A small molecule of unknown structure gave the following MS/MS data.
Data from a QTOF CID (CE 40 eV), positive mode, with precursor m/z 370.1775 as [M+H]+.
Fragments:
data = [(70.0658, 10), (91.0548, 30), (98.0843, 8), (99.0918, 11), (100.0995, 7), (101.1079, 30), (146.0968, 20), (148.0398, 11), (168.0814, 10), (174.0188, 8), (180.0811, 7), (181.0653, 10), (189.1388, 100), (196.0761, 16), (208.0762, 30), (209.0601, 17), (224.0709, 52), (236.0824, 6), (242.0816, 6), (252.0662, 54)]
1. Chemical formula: C20H23N3O4
2. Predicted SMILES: CN1CCN(C(C(=O)Nc2ccc(O)c(C(=O)O)c2)c2ccccc2)CC1
